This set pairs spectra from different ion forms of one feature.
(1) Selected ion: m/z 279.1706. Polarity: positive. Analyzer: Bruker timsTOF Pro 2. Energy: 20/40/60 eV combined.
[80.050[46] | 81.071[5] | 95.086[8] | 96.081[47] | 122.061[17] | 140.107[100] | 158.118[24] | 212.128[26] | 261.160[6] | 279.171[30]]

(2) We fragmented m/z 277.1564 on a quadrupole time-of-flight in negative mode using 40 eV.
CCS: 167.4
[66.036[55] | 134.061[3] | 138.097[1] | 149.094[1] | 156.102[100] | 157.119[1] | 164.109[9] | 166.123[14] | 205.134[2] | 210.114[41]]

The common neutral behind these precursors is 278.1633 from 279.1706 as [M+H]+, 278.1637 from 277.1564 as [M-H]-.
FORMULA: C15H22N2O3
FRAGMENTS: from the [M+H]+ precursor, 212.128 C11H18NO3+; 158.118 C8H16NO2+; 140.107 C8H14NO+; 96.081 C6H10N+; 80.050 C5H6N+
SMILES: O=C(O)CCC1CCCN(C(=O)CCn2cccc2)C1
